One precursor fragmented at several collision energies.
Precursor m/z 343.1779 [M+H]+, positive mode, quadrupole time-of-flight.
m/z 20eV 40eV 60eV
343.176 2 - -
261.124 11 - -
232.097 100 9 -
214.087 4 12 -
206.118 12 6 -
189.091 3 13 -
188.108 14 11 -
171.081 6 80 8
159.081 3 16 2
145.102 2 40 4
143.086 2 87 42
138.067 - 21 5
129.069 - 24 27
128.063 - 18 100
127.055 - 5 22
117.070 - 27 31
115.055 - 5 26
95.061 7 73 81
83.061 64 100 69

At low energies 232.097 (C13H14NO3+) dominates the spectrum; 128.063 (C10H8+) does so at high energies.
1. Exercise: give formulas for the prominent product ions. 261.124 C14H17N2O3+, 232.097 C13H14NO3+, 214.087 C13H12NO2+, 206.118 C12H16NO2+, 189.091 C12H13O2+, 188.108 C12H14NO+, 171.081 C12H11O+, 159.081 C11H11O+
2. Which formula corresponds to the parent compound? C18H22N4O3
3. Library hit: 2-(1-{[(1-methyl-1H-pyrazol-4-yl)methyl]carbamoyl}piperidin-4-yl)benzoic acid
4. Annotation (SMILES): Cn1cc(CNC(=O)N2CCC(c3ccccc3C(=O)O)CC2)cn1
